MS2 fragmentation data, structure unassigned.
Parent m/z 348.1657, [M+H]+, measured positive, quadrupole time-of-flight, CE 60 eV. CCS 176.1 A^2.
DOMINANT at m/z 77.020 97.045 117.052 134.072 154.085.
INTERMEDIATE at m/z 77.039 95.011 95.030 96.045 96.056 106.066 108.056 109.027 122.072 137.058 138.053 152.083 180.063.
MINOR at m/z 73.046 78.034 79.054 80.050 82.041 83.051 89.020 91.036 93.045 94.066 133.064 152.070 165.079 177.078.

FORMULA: C14H20F3N5O2
SMILES: O=C(NCc1nnc(C2CCCO2)[nH]1)N1CCCC(C(F)(F)F)C1
NAME: N-{[5-(oxolan-2-yl)-4H-1,2,4-triazol-3-yl]methyl}-3-(trifluoromethyl)piperidine-1-carboxamide
